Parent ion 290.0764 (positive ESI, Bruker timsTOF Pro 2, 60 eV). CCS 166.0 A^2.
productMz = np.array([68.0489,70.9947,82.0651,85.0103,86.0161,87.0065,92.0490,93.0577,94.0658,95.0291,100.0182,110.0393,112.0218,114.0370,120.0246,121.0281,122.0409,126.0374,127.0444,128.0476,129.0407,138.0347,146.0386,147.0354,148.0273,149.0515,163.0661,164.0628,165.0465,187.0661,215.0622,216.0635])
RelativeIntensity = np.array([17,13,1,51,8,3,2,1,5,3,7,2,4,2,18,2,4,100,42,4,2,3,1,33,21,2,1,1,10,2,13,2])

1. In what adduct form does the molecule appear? [M+H]+
2. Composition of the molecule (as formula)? C14H12FN3OS
3. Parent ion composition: C14H13FN3OS+
4. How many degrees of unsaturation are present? 10
5. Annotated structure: Cc1nc(C)c(Cn2cnc3cc(F)ccc3c2=O)s1
